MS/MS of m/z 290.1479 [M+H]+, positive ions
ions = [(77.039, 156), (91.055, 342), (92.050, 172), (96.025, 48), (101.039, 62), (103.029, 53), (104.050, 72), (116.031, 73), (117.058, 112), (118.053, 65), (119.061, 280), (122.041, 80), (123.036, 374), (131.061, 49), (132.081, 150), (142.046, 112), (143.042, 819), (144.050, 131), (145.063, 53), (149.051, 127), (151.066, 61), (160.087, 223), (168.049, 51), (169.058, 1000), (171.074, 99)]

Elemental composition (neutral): C13H18F3N3O
Which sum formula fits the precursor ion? C13H19F3N3O+
Top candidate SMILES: CC(C)N(C)C(=O)C1CCc2[nH]nc(C(F)(F)F)c2C1
Name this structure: N-methyl-N-(propan-2-yl)-3-(trifluoromethyl)-4,5,6,7-tetrahydro-1H-indazole-5-carboxamide
MS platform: Bruker timsTOF Pro 2
Energy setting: 60 eV
Collision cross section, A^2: 161.8
